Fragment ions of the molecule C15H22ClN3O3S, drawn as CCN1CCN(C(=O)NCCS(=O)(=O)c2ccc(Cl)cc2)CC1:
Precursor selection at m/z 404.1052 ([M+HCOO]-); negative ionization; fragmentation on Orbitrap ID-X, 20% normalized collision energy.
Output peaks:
**high [30-100%]** 44.998
**mid [5-30%]** 174.962, 188.978
**low [0-5%]** 61.988, 358.100
